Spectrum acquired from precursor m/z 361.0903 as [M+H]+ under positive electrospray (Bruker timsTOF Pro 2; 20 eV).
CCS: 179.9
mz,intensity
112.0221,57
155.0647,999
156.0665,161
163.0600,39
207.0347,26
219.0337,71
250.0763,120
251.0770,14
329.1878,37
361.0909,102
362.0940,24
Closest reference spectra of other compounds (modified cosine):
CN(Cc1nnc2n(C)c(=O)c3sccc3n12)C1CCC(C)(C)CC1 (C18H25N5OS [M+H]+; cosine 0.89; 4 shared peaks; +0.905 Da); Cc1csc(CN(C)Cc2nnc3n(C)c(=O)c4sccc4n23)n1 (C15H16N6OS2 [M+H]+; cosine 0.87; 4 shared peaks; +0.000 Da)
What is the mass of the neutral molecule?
360.0827
Formula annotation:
C15H16N6OS2
Molecular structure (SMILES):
CN(CCc1nccs1)Cc1nnc2n(C)c(=O)c3sccc3n12
